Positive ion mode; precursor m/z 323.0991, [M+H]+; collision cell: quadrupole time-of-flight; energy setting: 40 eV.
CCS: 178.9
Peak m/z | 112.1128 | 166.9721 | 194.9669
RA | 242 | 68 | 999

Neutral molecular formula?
C16H19ClN2OS
Structure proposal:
O=C(NCCC1CCCNC1)c1sc2ccccc2c1Cl
Library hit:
3-chloro-N-[2-(piperidin-3-yl)ethyl]-1-benzothiophene-2-carboxamide
